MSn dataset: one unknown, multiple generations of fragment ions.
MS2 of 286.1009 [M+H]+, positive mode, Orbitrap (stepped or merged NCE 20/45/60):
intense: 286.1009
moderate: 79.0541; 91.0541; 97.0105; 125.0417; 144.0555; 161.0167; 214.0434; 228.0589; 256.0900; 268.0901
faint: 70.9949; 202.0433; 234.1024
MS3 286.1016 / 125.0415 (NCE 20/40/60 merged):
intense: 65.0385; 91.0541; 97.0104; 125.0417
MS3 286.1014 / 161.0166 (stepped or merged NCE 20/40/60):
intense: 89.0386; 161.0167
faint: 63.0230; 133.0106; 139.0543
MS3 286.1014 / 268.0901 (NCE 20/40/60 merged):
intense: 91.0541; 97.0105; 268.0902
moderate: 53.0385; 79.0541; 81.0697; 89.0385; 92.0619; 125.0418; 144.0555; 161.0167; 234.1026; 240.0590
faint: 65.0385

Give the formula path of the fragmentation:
C15H16N3OS+, minus H2O gives C15H14N3S+
Q: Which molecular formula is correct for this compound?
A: C15H15N3OS
Q: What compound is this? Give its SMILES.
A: O1CCC(c2csc(-c3n[nH]c4ccccc34)n2)CC1
